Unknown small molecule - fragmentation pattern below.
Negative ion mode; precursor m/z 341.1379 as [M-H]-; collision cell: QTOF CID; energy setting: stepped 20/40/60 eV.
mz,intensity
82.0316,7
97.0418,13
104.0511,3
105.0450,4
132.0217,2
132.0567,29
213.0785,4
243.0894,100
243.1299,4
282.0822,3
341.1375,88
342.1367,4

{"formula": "C16H18N6O3", "smiles": "Cc1ccn2ncc(C(=O)NC3COCC3Oc3cnn(C)c3)c2n1"}
